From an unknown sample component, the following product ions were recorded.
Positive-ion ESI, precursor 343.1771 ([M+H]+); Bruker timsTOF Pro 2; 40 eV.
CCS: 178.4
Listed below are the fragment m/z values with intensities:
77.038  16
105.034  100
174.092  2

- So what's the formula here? C18H22N4O3
- Elucidated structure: CC(=O)NC(C)(C)c1noc(C2CCCN2C(=O)c2ccccc2)n1
- Annotated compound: N-{2-[5-(1-benzoylpyrrolidin-2-yl)-1,2,4-oxadiazol-3-yl]propan-2-yl}acetamide
